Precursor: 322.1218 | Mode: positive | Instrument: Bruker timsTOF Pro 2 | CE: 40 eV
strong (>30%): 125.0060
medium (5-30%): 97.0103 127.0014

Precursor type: [M+H]+. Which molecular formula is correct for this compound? C15H19N3O3S. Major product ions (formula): 125.0060 C6H5OS+, 97.0103 C5H5S+. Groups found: amide; thiophene. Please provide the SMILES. c1scc(C(=O)NC(c2nc(C)no2)C2CCOCC2)c1C.
